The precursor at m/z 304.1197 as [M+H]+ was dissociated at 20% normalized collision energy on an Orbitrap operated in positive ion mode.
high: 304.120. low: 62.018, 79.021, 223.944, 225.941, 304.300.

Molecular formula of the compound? C17H13N5O. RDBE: 14.
